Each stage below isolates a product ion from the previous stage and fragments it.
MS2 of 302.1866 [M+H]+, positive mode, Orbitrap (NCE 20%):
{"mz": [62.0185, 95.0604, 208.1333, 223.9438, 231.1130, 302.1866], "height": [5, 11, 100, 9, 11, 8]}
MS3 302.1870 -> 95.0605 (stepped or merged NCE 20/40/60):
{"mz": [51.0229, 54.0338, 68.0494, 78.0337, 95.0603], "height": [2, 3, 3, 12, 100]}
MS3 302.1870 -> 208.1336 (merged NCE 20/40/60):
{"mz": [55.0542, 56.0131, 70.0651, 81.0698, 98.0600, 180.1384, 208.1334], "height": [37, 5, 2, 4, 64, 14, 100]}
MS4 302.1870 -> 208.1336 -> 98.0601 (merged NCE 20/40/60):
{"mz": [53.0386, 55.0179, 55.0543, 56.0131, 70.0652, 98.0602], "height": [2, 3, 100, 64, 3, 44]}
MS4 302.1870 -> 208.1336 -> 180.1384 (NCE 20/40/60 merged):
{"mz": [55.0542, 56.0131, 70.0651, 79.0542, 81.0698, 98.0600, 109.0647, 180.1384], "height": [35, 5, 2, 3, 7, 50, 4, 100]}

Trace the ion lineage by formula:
C17H24N3O2+ -(C12H17NO2)-> C5H7N2+
C17H24N3O2+ -(C5H6N2)-> C12H18NO2+ -(C7H10O)-> C5H8NO+
C17H24N3O2+ -(C5H6N2)-> C12H18NO2+ -(CO)-> C11H18NO+
Formula: C17H23N3O2
Smiles: O=C(Nc1ccncc1)C1CCCCC1C(=O)N1CCCC1
